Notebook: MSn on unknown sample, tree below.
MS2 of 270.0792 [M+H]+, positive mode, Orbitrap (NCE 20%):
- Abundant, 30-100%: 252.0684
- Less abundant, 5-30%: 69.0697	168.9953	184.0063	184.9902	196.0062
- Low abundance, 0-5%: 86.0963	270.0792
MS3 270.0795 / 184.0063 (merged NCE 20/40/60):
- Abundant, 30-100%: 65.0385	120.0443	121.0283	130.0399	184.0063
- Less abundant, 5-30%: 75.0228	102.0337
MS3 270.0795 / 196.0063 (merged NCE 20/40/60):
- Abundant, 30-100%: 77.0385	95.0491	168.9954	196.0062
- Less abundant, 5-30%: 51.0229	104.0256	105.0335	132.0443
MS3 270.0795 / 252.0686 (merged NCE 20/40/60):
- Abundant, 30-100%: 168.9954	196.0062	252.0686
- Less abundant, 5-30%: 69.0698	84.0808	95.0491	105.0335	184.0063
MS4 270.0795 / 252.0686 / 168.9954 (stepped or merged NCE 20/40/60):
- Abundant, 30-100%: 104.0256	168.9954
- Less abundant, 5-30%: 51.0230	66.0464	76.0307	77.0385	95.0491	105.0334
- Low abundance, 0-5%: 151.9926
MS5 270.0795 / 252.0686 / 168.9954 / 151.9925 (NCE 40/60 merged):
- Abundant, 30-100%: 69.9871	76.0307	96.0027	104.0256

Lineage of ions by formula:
C12H16NO4S+, minus C5H10O gives C7H6NO3S+
C12H16NO4S+, minus C4H10O gives C8H6NO3S+
C12H16NO4S+, minus H2O gives C12H14NO3S+, minus C5H9N gives C7H5O3S+, minus HO gives C7H4O2S+
FORMULA	C12H15NO4S
SMILES	O=C(O)c1ccccc1S(=O)(=O)N1CCCCC1
NAME	2-(piperidin-1-ylsulfonyl)benzoic acid
